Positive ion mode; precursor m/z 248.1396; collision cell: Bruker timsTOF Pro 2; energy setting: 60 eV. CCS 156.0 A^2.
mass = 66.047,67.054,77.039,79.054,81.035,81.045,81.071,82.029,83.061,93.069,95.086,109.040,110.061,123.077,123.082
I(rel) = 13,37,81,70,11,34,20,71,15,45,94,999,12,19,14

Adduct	[M+H-CH3OH]+
Precursor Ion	C13H18N3O2+
Fragments	109.040 C5H5N2O+, 95.086 C7H11+, 77.039 C6H5+
Formula	C14H21N3O3
Rdbe	6
Name	methyl 2-[1-(1-methyl-1H-pyrazole-4-amido)cyclohexyl]acetate
Smiles	COC(=O)CC1(NC(=O)c2cnn(C)c2)CCCCC1
